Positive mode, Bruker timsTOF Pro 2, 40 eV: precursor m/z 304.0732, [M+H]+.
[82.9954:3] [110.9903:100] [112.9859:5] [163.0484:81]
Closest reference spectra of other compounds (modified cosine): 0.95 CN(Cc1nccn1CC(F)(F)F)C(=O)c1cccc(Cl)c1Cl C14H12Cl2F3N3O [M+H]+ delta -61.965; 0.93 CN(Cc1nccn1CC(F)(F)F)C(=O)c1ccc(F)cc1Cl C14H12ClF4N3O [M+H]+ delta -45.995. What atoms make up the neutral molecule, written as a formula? C12H12F3N3OS. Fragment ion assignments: 163.0484 C6H6F3N2+, 110.9903 C5H3OS+. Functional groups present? amide, thiophene, imidazole, trifluoromethyl. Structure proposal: CN(Cc1nccn1CC(F)(F)F)C(=O)c1cccs1.
